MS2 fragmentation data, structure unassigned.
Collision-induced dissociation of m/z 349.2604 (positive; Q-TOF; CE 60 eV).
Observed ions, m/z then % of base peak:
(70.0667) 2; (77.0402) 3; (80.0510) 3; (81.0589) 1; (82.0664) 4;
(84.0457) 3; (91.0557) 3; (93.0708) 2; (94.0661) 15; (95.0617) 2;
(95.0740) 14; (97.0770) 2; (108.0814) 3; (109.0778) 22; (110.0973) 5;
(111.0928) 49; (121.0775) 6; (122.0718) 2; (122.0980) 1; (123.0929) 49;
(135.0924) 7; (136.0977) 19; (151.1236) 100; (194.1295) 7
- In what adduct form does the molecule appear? [M+H]+
- Write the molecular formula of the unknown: C19H32N4O2
- Any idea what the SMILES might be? CCOC1CC(NC(=O)NC(CC)c2c(C)nn(C)c2C)C12CCC2
